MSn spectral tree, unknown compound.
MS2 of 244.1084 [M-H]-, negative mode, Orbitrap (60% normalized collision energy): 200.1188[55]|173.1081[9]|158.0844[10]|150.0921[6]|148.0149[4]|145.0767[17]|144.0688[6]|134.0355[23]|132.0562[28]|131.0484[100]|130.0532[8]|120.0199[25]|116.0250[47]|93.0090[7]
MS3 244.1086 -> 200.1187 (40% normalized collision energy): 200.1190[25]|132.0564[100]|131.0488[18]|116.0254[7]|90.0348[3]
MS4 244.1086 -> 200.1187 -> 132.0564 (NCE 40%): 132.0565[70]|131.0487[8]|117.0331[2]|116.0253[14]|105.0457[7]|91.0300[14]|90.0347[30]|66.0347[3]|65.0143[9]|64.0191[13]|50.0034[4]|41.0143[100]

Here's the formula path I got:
C13H14N3O2- -(CO2)-> C12H14N3- -(C5H8)-> C7H6N3-
{"formula": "C13H15N3O2", "smiles": "Cc1cc(C(=O)O)c2cnn(C3CCCC3)c2n1"}
